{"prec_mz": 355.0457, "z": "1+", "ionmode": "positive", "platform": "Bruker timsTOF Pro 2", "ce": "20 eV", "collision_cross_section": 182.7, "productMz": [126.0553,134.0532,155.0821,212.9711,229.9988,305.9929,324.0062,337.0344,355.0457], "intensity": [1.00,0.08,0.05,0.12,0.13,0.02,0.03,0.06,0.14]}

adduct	[M+H]+
formula	C15H16BrFN2O2
fragments	229.9988 C9H10BrFN+; 212.9711 C9H7BrF+; 126.0553 C6H8NO2+
groups	amide; benzene ring; aryl fluoride; aryl bromide
smiles	CNC(=O)C1(C(=O)NC2CC2c2ccc(Br)c(F)c2)CC1
